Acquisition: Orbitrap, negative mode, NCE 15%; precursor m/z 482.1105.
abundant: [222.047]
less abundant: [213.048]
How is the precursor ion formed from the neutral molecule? [M+HCOO]-. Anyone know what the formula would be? C22H17F2N5OS. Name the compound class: Benzenoids > Benzene and substituted derivatives > Phenylpropanes. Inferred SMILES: CC(c1nc(-c2ccc(C#N)cc2)cs1)C(O)(Cn1cncn1)c1cc(F)ccc1F. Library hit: Isavuconazole.
